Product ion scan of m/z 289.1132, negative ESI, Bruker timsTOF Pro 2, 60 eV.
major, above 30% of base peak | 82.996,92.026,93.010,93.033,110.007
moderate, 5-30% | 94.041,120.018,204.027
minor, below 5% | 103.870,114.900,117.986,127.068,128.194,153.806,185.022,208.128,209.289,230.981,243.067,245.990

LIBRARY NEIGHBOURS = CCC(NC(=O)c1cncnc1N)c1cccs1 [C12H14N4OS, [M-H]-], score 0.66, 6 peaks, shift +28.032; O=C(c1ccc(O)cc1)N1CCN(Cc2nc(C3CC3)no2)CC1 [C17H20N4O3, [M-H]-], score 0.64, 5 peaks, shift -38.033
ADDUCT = [M-H]-
NEUTRAL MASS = 290.1201
FORMULA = C14H18N4OS
GROUPS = amide; thiophene; pyrimidine
SMILES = CC(C)(C)C(NC(=O)c1cncnc1N)c1cccs1
